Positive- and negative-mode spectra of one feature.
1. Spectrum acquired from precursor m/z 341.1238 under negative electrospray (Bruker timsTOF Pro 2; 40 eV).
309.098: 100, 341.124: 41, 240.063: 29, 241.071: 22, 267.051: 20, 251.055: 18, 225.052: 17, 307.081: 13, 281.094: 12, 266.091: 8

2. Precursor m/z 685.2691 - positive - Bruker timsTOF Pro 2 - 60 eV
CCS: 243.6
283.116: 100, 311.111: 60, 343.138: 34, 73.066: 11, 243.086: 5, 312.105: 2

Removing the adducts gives 342.1311 from 341.1238 as [M-H]-; 342.1309 from 685.2691 as [2M+H]+.
- Which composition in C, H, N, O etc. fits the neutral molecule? C15H17F3N4O2
- Fragment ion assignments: from the [2M+H]+ precursor, 343.138 C15H18F3N4O2+; 311.111 C14H14F3N4O+; 283.116 C13H14F3N4+; 73.066 C4H9O+
- Please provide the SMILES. COC(C)(C)C(=O)Nc1cc(-c2n[nH]c(C)n2)cc(C(F)(F)F)c1
